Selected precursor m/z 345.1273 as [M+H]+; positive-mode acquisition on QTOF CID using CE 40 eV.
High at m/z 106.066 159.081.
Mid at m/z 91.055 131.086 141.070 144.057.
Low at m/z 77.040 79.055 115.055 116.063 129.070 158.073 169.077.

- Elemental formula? C18H20N2O3S
- Elucidated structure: c1(C2CC2C(=O)Nc2ccc(CS(N)(=O)=O)cc2)cccc(C)c1
